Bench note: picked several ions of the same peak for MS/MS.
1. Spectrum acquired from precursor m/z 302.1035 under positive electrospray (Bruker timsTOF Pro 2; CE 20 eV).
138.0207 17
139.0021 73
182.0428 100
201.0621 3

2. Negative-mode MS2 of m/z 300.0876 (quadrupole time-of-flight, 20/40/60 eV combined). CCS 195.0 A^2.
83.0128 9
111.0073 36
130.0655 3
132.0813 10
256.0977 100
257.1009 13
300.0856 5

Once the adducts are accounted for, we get 301.0962 from 302.1035 as [M+H]+, 301.0949 from 300.0876 as [M-H]-.
formula	C16H15NO5
fragments	from the [M-H]- precursor, 256.0977 C15H14NO3-; 132.0813 C9H10N-; 130.0655 C9H8N-; 111.0073 C5H3O3-; 83.0128 C4H3O2-
name	5-(3-phenylmorpholine-4-carbonyl)furan-3-carboxylic acid
smiles	C1OCCN(C(=O)c2cc(C(=O)O)co2)C1c1ccccc1
